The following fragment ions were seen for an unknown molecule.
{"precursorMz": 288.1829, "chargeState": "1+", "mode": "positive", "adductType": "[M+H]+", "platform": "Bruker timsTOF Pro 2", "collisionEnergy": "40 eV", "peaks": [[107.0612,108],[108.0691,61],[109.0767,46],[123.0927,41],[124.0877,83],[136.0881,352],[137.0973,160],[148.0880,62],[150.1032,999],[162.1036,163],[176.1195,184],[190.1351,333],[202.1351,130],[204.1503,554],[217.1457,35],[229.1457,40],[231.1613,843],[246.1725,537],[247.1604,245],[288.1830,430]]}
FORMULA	C15H21N5O
SMILES	Cc1cc(N2CCCC(Cc3noc(C)n3)C2)nc(C)n1
